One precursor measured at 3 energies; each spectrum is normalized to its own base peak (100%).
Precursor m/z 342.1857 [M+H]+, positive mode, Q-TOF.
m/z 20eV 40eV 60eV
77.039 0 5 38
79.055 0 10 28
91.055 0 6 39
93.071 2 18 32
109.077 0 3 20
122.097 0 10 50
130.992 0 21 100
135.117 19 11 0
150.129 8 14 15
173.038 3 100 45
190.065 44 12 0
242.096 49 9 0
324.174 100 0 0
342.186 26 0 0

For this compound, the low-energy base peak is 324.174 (C16H26N3O2S+) and the high-energy base peak is 130.992 (C3H3N2O2S+).
What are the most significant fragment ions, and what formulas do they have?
324.174 C16H26N3O2S+; 242.096 C10H16N3O2S+; 150.129 C10H16N+; 135.117 C10H15+; 130.992 C3H3N2O2S+; 122.097 C8H12N+; 109.077 C6H9N2+; 93.071 C7H9+
What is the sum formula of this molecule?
C16H27N3O3S
Molecular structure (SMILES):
CC(C)n1cnc(S(=O)(=O)N2CCCC2C2CCCCC2O)c1
Which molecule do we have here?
2-(1-{[1-(propan-2-yl)-1H-imidazol-4-yl]sulfonyl}pyrrolidin-2-yl)cyclohexan-1-ol
